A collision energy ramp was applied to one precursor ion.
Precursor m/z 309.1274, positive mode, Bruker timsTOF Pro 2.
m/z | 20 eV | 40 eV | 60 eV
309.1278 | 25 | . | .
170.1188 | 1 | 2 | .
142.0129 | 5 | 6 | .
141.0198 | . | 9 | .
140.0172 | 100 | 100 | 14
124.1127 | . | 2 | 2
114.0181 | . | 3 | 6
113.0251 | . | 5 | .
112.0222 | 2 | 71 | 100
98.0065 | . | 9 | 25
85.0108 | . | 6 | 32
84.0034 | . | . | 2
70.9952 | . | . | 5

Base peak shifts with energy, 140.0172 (C6H6NOS+) first, then 112.0222 (C5H6NS+) at the top of the ramp.
{"adduct": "[M+H]+", "fragments": "140.0172 C6H6NOS+; 112.0222 C5H6NS+; 98.0065 C4H4NS+", "formula": "C15H20N2O3S", "smiles": "O=C(O)C1CC2CCCCC2N1C(=O)CCc1cscn1", "name": "1-[3-(1,3-thiazol-4-yl)propanoyl]-octahydro-1H-indole-2-carboxylic acid"}
